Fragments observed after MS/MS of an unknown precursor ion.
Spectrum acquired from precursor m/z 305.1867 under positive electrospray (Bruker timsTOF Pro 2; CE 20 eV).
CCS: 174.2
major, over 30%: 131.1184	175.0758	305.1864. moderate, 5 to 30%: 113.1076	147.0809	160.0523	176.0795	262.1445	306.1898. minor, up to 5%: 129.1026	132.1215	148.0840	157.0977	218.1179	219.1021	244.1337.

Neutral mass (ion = [M+H]+): 305.1867 - 1.0073 = 304.1794 Da.
15 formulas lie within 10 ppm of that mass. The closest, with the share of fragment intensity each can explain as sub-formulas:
C14H25FN2O4 -1.4 ppm, 34%
C17H24N2O3 +2.4 ppm, 88%
C10H21FN8O2 +7.5 ppm, 77%
On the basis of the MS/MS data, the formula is C17H24N2O3 (+2.4 ppm; 7 rings and double bonds).
Sub-formulas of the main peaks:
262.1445 C15H20NO3+, loss of C2H5N
175.0758 C11H11O2+, loss of C6H14N2O
160.0523 C10H8O2+, loss of C7H17N2O
147.0809 C10H11O+, loss of C7H14N2O2
131.1184 C6H15N2O+, loss of C11H10O2
113.1076 C6H13N2+, loss of C11H12O3
Cleavage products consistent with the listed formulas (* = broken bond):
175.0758 *C(=O)C1CC1c1ccccc1OC
160.0523 *Oc1ccccc1C1CC1C(*)=O
147.0809 *C1CC1c1ccccc1OC
131.1184 *N1CCN(CCO)CC1
The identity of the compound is COc1ccccc1C1CC1C(=O)N1CCN(CCO)CC1, formula C17H24N2O3.
FYI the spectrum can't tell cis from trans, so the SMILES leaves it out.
